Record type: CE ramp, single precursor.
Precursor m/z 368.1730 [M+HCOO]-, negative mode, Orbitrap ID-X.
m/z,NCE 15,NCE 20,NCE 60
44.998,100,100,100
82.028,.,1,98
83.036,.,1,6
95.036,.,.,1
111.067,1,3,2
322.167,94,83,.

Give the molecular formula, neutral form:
C18H21N5O
SMILES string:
CCOc1ccc(CNc2ccc(CNc3ncn[nH]3)cc2)cc1
